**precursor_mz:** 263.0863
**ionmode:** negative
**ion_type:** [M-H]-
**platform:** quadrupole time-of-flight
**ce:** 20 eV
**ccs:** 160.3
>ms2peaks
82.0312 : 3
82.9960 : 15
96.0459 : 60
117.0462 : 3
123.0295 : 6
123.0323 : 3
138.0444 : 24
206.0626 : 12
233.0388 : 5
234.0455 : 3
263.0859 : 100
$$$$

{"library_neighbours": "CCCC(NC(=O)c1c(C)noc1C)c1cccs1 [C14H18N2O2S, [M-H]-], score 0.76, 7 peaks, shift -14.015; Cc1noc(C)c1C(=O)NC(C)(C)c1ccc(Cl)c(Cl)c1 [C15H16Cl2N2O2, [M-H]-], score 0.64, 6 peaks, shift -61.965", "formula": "C13H16N2O2S", "fragments": "138.0444 C6H6N2O2-, 96.0459 C5H6NO-, 82.9960 C4H3S-", "groups": "amide, thiophene", "smiles": "CCC(NC(=O)c1c(C)noc1C)c1cccs1"}
